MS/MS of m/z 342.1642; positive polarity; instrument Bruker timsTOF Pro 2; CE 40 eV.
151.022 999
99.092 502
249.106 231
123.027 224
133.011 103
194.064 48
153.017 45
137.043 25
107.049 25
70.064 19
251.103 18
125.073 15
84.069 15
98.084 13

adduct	[M+H]+
neutral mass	341.1562
formula	C19H23N3OS
fragments	249.106 C13H17N2OS+, 151.022 C8H7OS+, 99.092 C5H11N2+
rdbe	10
smiles	c1(CCN2CCN(C(=O)C3CC3c3ccsc3)CC2)ccncc1
name	rac-1-[2-(pyridin-4-yl)ethyl]-4-[(1R,2R)-2-(thiophen-3-yl)cyclopropanecarbonyl]piperazine
